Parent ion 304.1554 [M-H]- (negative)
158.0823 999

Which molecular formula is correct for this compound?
C17H23NO4
The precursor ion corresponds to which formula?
C17H22NO4-
Product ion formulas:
158.0823 C7H12NO3-
Calculate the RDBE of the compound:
7
Structural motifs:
carboxylic acid, amide, benzene ring
Library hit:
2-[2-(4-ethylphenyl)-N-(oxan-4-yl)acetamido]acetic acid
Structure, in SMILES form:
CCc1ccc(CC(=O)N(CC(=O)O)C2CCOCC2)cc1
Which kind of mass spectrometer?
Bruker timsTOF Pro 2
Collision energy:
stepped 20/40/60 eV
Collision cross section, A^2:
193.0
